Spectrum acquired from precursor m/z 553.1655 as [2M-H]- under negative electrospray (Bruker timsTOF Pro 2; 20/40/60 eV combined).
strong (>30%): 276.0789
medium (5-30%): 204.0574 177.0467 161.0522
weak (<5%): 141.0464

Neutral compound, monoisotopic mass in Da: 277.0863. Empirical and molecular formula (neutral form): C13H12FN3O3. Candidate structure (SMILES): N(CCC(=O)O)C(=O)c1cnn(-c2ccccc2F)c1. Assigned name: 3-{[1-(2-fluorophenyl)-1H-pyrazol-4-yl]formamido}propanoic acid.
